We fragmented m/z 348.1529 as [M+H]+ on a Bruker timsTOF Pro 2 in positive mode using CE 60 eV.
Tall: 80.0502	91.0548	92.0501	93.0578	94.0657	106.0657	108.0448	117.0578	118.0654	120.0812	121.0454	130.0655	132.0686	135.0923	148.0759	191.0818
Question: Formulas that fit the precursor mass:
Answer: C13H17N9O3 (+0.5 ppm), C18H19F2N3O2 (+3.1 ppm), C12H22ClN7O3 (-4.7 ppm); 62 CHNOPSFCl formulas within 10 ppm
Question: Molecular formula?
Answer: C18H19F2N3O2
Question: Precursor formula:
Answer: C18H20F2N3O2+
Question: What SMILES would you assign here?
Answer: c1ncccc1C1OCCC1NC(=O)NCCc1cc(F)ccc1F
